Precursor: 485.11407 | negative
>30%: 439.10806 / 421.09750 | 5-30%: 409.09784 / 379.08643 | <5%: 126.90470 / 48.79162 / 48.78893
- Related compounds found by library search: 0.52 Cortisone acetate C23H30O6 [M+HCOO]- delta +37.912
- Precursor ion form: [M+HCOO]-
- Neutral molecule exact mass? 440.1164
- Neutral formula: C21H18ClFN6O2
- What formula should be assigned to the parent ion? C22H19ClFN6O4-
- Which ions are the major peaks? 439.10806 C21H17ClFN6O2-, 421.09750 C21H15ClFN6O-, 409.09784 C20H15ClFN6O-
- Assign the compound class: Organoheterocyclic compounds > Diazines > Pyrimidines and pyrimidine derivatives
- functional_groups: alcohol, benzene ring, pyridine, pyrazole, pyrimidine, aryl fluoride, aryl chloride
- Give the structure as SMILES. Cn1nccc1Nc1nccc(-c2ccn(C(CO)c3ccc(Cl)c(F)c3)c(=O)c2)n1
- Give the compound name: Ravoxertinib
- Instrument: Orbitrap ID-X
- Which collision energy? NCE 30
